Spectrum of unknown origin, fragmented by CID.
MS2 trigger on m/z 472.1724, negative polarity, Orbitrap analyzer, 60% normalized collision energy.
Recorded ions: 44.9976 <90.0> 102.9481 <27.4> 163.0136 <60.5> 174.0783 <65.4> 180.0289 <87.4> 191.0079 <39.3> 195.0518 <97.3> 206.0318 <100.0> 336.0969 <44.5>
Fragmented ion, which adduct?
[M+HCOO]-
What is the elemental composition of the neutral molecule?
C22H25N3O6
Identify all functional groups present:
ester, methoxy, urea, benzene ring, indole
Molecular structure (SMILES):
COC(=O)c1cc(OC)c(OC)cc1NC(=O)NCCc1c[nH]c2ccc(OC)cc12
